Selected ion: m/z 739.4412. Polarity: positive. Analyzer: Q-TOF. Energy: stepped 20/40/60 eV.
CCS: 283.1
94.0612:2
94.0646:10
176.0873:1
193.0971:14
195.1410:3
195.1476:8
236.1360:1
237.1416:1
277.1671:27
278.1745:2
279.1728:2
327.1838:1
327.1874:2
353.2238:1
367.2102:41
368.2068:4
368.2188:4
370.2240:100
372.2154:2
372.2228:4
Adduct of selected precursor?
[2M+H]+
Elemental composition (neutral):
C20H27N5O2
RDB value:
10
Notes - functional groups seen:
amide; tertiary amine; pyridine; piperazine; pyrazole
2D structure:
CC1Cc2c(C(=O)N3CCN(Cc4cccnc4)CC3)nn(C)c2C(C)O1
